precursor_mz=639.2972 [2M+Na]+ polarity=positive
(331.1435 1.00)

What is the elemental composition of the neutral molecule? C16H21FN2O3. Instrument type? Bruker timsTOF Pro 2. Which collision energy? 20 eV. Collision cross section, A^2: 236.0.
